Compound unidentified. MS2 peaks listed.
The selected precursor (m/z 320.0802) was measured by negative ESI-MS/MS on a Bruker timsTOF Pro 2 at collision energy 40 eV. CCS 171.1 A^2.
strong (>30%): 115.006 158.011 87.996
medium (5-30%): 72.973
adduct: [M-H]-
formula: C15H16ClN3O3
smiles: N(CC(C)(C(=O)O)c1ccccc1)C(=O)c1c(Cl)cnn1C
